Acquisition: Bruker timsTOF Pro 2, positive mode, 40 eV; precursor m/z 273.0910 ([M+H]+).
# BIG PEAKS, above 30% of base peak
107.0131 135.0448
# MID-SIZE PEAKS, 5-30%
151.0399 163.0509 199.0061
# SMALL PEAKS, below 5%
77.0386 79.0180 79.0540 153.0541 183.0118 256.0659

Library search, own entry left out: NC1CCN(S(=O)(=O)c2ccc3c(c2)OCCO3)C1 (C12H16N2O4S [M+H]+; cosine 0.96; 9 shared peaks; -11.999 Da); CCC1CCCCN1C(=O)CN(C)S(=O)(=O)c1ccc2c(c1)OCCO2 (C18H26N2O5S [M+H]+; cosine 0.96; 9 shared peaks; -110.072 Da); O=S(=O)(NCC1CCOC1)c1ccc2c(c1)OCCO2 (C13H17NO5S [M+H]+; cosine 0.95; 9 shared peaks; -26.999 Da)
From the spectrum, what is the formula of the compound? C11H16N2O4S
Which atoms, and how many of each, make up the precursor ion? C11H17N2O4S+
Assigned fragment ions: 199.0061 C8H7O4S+; 135.0448 C8H7O2+; 107.0131 C6H3O2+
Can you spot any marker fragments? 77.0386 = phenyl
Functional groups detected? primary amine; sulfonamide; benzene ring
What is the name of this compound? N-(2-aminoethyl)-N-methyl-2,3-dihydro-1,4-benzodioxine-6-sulfonamide
Tentative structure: CN(CCN)S(=O)(=O)c1ccc2c(c1)OCCO2
